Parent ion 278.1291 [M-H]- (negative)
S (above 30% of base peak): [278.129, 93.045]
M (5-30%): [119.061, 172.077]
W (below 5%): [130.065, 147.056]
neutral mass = 279.1372
candidate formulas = C9H18F5N3O (-2.2 ppm), C10H14FN9 (+2.7 ppm), C17H17N3O (-2.8 ppm); 7 CHNOPSFCl formulas within 5 ppm
formula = C17H17N3O
fragments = 147.056 C8H7N2O-; 130.065 C9H8N-; 119.061 C7H7N2-; 93.045 C5H5N2-
rdbe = 11
class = N-alkylindoles
name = Ramosetron
smiles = Cn1cc(C(=O)C2CCc3nc[nH]c3C2)c2ccccc21
instrument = Orbitrap ID-X
collision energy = NCE 20/30/60 merged
